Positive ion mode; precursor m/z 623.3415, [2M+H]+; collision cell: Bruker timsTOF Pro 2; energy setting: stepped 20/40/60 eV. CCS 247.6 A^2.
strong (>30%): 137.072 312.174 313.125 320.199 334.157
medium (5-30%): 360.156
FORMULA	C15H25N3O2S
SMILES	CCC1(CC)CN(C(=O)c2cnn(C(C)C)c2)CCS1=O
NAME	2,2-diethyl-4-[1-(propan-2-yl)-1H-pyrazole-4-carbonyl]-1lambda4-thiomorpholin-1-one
